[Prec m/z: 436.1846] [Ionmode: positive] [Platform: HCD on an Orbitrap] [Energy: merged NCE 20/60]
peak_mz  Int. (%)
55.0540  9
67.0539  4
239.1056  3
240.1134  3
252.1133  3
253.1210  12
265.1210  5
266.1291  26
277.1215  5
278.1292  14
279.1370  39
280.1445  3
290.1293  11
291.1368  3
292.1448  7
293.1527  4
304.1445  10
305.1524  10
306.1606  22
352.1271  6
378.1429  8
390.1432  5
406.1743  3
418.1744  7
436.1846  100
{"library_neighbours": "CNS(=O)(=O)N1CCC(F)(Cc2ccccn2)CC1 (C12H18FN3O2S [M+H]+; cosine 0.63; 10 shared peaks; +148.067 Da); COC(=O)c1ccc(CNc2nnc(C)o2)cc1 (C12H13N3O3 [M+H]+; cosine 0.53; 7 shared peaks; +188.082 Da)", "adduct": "[M+H]+", "formula": "C22H24F3N3O3", "rdbe": "11", "smiles": "c12ccc(-c3cc(C)c(=O)n(C)c3)cc1n(CCOC(F)(F)F)c(C1CCOCC1)n2"}
